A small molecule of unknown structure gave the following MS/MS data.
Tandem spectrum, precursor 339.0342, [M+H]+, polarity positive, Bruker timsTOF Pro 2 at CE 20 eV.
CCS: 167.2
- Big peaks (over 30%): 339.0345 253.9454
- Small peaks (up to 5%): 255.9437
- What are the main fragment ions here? 253.9454 C9H5BrNO3+
- Interpret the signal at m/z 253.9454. C9H5BrNO3+
- Going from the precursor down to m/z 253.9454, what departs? C5H11N
- Determine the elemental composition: C14H15BrN2O3
- Unsaturation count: 8
- Which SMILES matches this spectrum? C=C(C)CN(C)C(=O)c1cc2c(cc1Br)NC(=O)CO2
